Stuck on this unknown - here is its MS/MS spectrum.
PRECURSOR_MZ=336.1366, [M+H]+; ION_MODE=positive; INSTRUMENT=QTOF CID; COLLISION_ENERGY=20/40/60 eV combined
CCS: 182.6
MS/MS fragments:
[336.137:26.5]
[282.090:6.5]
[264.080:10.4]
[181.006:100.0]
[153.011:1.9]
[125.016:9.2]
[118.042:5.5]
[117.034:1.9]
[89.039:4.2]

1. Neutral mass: 335.1288
2. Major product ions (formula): 282.090 C14H17ClNO3+; 264.080 C14H15ClNO2+; 181.006 C9H6ClO2+; 125.016 C7H6Cl+; 89.039 C7H5+
3. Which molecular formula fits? C18H22ClNO3
4. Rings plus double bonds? 8
5. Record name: 1-(5-chloro-2,3-dihydro-1-benzofuran-7-carbonyl)-4-cyclobutoxypiperidine
6. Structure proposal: O=C(c1cc(Cl)cc2c1OCC2)N1CCC(OC2CCC2)CC1
